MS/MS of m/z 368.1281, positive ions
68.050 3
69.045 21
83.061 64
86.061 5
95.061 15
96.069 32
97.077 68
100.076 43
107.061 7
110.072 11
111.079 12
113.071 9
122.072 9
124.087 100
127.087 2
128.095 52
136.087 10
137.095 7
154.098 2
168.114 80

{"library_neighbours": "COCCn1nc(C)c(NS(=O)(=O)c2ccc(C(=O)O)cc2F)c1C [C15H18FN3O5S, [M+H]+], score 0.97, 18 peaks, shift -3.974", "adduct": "[M+H]+", "neutral_mass": "367.1202", "formula": "C16H21N3O5S", "smiles": "C(COC)n1nc(C)c(NS(=O)(=O)c2ccc(C(=O)O)cc2C)c1C", "name": "4-{[1-(2-methoxyethyl)-3,5-dimethyl-1H-pyrazol-4-yl]sulfamoyl}-3-methylbenzoic acid", "instrument": "Bruker timsTOF Pro 2", "collision_energy": "40 eV", "ccs": "186.2"}
